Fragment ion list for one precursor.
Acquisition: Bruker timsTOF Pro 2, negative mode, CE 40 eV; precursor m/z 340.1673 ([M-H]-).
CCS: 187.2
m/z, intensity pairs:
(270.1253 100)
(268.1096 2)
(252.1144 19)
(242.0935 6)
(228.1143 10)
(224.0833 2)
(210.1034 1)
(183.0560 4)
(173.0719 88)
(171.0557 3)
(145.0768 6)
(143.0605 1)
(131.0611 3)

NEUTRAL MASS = 341.1739
PRECURSOR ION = C19H22N3O3-
FRAGMENTS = 270.1253 C15H16N3O2-, 252.1144 C15H14N3O-, 242.0935 C13H12N3O2-, 228.1143 C13H14N3O-, 183.0560 C11H7N2O-, 173.0719 C10H9N2O-, 145.0768 C9H9N2-
FORMULA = C19H23N3O3
RDBE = 10
SMILES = CCCC(=O)N1CCCC1C(=O)Nc1cccc(-c2ncco2)c1C
